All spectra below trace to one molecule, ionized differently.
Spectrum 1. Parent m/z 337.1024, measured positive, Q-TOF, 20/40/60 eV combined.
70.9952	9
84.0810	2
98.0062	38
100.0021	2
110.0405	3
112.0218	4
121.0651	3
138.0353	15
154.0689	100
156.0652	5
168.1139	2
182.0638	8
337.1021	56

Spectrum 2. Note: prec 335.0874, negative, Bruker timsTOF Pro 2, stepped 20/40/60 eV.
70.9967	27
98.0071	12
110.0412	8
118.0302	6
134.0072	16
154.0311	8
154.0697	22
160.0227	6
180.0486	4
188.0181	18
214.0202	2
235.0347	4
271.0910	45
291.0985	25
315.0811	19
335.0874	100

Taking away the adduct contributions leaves 336.0951 from 337.1024 as [M+H]+, 336.0947 from 335.0874 as [M-H]-.
1. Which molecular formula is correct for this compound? C16H17FN2O3S
2. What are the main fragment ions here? from the [M+H]+ precursor, 182.0638 C9H12NOS+, 154.0689 C8H12NS+, 138.0353 C7H5FNO+, 98.0062 C4H4NS+
3. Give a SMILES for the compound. s1cc(CC(=O)Nc2cc(C(=O)O)ccc2F)nc1C(C)(C)C
